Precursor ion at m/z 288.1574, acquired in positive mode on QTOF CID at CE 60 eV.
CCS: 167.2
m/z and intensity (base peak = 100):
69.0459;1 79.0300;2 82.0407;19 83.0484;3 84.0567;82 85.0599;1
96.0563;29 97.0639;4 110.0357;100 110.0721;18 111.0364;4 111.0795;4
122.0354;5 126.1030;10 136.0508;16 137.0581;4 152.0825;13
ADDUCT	[M+H]+
PRECURSOR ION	C13H18N7O+
FORMULA	C13H17N7O
SMILES	CC(C)c1cc(NC(=O)Nc2ccn(CCC#N)n2)[nH]n1
